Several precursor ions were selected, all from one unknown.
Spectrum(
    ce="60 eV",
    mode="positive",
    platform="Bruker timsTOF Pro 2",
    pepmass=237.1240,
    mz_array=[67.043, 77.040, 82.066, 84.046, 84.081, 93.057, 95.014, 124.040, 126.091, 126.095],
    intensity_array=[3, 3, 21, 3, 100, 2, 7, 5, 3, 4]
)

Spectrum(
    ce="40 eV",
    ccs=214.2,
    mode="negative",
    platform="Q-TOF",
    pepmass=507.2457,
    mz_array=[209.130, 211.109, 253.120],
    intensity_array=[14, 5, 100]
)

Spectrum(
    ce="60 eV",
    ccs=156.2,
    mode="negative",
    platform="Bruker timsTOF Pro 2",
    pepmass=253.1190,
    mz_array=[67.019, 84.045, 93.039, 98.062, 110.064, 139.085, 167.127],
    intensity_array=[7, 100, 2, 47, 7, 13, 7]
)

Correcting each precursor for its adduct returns 254.1273 from 237.1240 as [M+H-H2O]+; 254.1265 from 507.2457 as [2M-H]-; 254.1263 from 253.1190 as [M-H]-.
1. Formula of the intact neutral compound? C12H18N2O4
2. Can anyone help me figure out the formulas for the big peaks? from the [M-H]- precursor, 98.062 C5H8NO-, 84.045 C4H6NO-, 67.019 C4H3O-
3. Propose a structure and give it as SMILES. CC(=O)NC1CCCN(C(=O)C2CC2C(=O)O)C1
4. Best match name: 2-(3-acetamidopiperidine-1-carbonyl)cyclopropane-1-carboxylic acid
